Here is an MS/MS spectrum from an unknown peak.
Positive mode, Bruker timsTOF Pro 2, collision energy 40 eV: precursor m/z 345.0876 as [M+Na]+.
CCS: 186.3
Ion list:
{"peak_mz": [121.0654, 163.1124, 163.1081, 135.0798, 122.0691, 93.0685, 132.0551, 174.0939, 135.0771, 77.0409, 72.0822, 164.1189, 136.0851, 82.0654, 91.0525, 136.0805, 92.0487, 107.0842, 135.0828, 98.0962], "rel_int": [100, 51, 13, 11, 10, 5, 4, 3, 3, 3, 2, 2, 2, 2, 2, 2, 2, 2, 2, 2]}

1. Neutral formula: C15H18N2O4S
2. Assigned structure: CCc1ccc(C(COC)NC(=O)c2cc(C(N)=O)cs2)o1
